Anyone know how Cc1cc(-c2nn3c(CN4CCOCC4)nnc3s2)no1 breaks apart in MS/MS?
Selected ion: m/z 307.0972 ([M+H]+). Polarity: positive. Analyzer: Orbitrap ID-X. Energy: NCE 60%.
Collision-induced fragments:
**dominant (>30%)** 100.0752 [C5H10NO+]
**intermediate (5-30%)** 56.0492 [C3H6N+], 70.0648 [C4H8N+]
**minor (<5%)** 72.0804 [C4H10N+]
